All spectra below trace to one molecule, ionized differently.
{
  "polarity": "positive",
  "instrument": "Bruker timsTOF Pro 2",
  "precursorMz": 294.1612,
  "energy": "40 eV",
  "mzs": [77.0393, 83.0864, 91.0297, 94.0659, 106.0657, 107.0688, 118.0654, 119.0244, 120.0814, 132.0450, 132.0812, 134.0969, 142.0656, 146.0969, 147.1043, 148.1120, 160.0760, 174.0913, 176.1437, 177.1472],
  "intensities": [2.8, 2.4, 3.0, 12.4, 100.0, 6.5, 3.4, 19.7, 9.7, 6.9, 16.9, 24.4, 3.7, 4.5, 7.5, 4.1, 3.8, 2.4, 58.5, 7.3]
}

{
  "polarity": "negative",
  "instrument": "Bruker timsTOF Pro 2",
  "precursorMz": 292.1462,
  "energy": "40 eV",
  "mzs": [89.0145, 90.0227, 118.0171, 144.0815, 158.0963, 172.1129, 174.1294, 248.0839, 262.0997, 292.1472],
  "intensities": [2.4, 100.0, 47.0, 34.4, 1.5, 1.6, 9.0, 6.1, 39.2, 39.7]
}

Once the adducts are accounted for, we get 293.1539 from 294.1612 as [M+H]+, 293.1535 from 292.1462 as [M-H]-.
- Based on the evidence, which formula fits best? C18H19N3O
- Major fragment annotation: from the [M+H]+ precursor, 176.1437 C12H18N+; 147.1043 C10H13N+; 132.0450 C8H6NO+; 119.0244 C6H3N2O+; 106.0657 C7H8N+
- Write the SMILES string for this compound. CCC1(CC)CN(C(=O)c2cc(C#N)c[nH]2)c2ccccc21
